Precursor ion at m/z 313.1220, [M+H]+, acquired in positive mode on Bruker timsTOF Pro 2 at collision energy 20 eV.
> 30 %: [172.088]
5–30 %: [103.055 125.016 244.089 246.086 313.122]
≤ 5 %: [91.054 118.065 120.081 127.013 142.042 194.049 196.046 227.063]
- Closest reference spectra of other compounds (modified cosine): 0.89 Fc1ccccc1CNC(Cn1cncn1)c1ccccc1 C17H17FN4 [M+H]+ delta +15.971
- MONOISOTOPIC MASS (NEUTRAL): 312.1142
- What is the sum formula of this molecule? C17H17ClN4
- Identify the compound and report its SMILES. c1ccc(Cl)cc1CNC(Cn1cncn1)c1ccccc1
- What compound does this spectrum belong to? [(3-chlorophenyl)methyl][1-phenyl-2-(1H-1,2,4-triazol-1-yl)ethyl]amine
